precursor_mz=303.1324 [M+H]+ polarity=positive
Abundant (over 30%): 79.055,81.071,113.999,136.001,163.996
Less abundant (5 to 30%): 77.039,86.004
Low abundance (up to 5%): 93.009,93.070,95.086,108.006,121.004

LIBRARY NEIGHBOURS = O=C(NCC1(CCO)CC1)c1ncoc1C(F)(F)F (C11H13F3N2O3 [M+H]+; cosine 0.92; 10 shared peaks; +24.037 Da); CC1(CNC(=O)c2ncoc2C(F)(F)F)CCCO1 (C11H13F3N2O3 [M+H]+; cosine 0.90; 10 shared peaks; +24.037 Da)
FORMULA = C14H17F3N2O2
PRECURSOR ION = C14H18F3N2O2+
FRAGMENTS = 163.996 C5HF3NO2+; 136.001 C4HF3NO+; 121.004 C5HN2O2+; 108.006 C3HF3N+; 81.071 C6H9+
SMILES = C(=O)(NCC1(C2CCC2)CCC1)c1ncoc1C(F)(F)F
INSTRUMENT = Bruker timsTOF Pro 2
COLLISION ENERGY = 60 eV
